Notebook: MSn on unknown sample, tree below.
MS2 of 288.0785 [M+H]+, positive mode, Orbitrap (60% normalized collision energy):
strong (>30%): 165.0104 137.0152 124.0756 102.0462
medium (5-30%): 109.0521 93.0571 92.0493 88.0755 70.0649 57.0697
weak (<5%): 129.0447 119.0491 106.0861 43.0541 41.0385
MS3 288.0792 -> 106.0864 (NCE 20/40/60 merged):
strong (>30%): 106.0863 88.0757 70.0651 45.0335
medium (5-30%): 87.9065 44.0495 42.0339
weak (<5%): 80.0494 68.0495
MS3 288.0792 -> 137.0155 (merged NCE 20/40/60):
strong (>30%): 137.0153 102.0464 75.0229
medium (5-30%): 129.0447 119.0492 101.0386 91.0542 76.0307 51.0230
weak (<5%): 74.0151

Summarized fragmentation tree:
C16H15ClNO2+ -(C8H9NO2)-> C8H6Cl+
1. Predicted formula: C16H14ClNO2
2. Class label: Cinnamic acid amides
3. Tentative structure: COc1cccc(NC(=O)C=Cc2ccc(Cl)cc2)c1
